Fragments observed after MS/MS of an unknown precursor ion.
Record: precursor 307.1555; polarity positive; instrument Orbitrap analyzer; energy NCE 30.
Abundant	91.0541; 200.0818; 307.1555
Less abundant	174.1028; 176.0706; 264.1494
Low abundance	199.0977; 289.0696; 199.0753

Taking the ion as [M+H]+, the neutral mass is 307.1555 - 1.0073 = 306.1482 Da.
For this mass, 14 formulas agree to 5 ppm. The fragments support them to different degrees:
C18H18N4O +0.5 ppm, 92%
C8H16F2N10O +1.8 ppm, 92%
C15H19FN4O2 -3.2 ppm, 94%
Result: C18H18N4O (+0.5 ppm, RDBE 12). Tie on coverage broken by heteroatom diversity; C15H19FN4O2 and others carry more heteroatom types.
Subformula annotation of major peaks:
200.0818 C11H10N3O+, loss of C7H9N
174.1028 C10H12N3+, loss of C8H7NO
91.0541 C7H7+, loss of C11H12N4O; benzyl/tropylium
Identified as CCc1c(C(=O)NCc2ccccc2)cnn1-c1ccccn1 (molecular formula C18H18N4O).
